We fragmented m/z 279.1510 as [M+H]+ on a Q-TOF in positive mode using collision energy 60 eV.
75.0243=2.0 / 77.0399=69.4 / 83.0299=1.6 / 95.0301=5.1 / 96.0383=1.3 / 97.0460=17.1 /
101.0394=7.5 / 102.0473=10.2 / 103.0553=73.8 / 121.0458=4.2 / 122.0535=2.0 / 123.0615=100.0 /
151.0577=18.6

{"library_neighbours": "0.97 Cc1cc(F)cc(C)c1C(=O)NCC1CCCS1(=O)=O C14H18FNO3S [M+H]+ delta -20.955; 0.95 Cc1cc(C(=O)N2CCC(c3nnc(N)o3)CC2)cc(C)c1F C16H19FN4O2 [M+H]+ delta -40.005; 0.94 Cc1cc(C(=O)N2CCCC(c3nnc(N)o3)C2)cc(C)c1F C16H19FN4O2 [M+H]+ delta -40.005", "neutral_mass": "278.1431", "formula": "C15H19FN2O2", "fragments": "151.0577 C9H8FO+; 123.0615 C8H8F+; 121.0458 C8H6F+", "smiles": "Cc1cc(C(=O)N2CC(C)C(C(N)=O)C2)cc(C)c1F"}
